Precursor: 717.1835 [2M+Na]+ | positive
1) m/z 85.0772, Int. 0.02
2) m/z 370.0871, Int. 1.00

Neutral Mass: 347.0973
Formula: C13H21N3O4S2
Rdbe: 5
Smiles: C1CC(N(C)C)CN1S(=O)(=O)c1ccccc1S(=O)(=O)NC
Instrument: Bruker timsTOF Pro 2
Collision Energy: 20/40/60 eV combined
Ccs: 251.8
